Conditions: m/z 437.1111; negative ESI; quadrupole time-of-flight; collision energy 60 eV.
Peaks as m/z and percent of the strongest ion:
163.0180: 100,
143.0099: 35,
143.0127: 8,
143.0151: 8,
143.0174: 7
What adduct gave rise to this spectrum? [M+HCOO]-. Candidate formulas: C20H16F4N2O2 (-4.8 ppm), C21H23ClFO2P (+5.3 ppm), C25H22Cl2 (+7.8 ppm); 168 CHNOPSFCl formulas within 10 ppm. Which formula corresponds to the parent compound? C20H16F4N2O2. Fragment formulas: 163.0180 C7H3F4-. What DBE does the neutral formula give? 12. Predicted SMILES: Cc1ccc(-c2nc(CCNC(=O)c3ccc(C(F)(F)F)c(F)c3)co2)cc1. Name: 3-fluoro-N-{2-[2-(4-methylphenyl)-1,3-oxazol-4-yl]ethyl}-4-(trifluoromethyl)benzamide.
